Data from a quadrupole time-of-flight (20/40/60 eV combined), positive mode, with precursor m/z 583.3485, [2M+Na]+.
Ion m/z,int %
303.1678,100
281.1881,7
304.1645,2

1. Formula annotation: C15H24N2O3
2. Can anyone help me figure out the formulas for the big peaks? 303.1678 C15H24N2NaO3+
3. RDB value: 5
